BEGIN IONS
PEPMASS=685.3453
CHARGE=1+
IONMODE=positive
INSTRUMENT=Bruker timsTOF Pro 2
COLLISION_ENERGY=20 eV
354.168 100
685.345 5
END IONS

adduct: [2M+Na]+
formula: C19H25NO4
fragments: 354.168 C19H25NNaO4+
